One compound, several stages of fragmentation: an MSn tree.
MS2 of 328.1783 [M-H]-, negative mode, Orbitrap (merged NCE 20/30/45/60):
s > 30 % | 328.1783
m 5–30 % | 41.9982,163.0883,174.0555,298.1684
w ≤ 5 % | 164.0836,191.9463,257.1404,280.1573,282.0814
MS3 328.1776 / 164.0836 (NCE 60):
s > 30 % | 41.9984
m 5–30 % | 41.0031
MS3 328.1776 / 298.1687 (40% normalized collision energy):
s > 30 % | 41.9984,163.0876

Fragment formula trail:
C17H22N5O2-, minus C9H12N2O gives C8H10N3O-
C17H22N5O2-, minus CH2O gives C16H20N5O-
{"formula": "C17H23N5O2", "smiles": "Cc1c(C2OCCC2NC(=O)c2ccnc(N(C)C)c2)cnn1C"}
